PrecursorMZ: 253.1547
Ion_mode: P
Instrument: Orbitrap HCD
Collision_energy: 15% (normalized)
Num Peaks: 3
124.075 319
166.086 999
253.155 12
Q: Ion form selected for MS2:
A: [M+H]+
Q: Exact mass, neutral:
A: 252.1474
Q: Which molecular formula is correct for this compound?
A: C13H20N2O3
Q: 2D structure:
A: o1c(C)ccc1C(CNC(C)=O)N1CCOCC1
Q: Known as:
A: N-[2-(5-methylfuran-2-yl)-2-(morpholin-4-yl)ethyl]acetamide
